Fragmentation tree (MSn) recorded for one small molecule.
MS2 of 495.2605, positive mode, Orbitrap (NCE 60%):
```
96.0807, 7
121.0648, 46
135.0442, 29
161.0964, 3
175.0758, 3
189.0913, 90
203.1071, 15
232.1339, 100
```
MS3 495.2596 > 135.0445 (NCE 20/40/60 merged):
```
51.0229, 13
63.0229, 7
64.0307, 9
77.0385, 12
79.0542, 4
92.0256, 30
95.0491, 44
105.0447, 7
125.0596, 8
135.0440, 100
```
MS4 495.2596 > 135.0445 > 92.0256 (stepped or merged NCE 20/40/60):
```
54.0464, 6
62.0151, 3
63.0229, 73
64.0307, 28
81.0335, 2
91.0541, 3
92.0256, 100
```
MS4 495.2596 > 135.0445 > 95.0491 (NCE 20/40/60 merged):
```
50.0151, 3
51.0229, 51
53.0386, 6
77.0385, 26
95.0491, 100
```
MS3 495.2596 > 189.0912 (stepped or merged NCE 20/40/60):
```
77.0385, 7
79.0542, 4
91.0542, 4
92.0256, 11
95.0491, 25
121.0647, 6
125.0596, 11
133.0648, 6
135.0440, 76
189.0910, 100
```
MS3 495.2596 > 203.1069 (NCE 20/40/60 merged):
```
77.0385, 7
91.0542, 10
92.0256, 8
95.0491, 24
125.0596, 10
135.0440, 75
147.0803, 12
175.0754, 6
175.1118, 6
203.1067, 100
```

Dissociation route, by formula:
C27H35N4O5+ -(C19H28N4O3)-> C8H7O2+ -(C2H3O)-> C6H4O+
C27H35N4O5+ -(C19H28N4O3)-> C8H7O2+ -(C2O)-> C6H7O+
C27H35N4O5+ -(C15H22N4O3)-> C12H13O2+
C27H35N4O5+ -(C14H20N4O3)-> C13H15O2+
adduct	[M+H]+
formula	C27H34N4O5
name	NVP-TNKS656
smiles	COc1ccc(C(=O)C2CCN(CC(=O)N(Cc3nc4c(c(=O)[nH]3)COCC4)CC3CC3)CC2)cc1
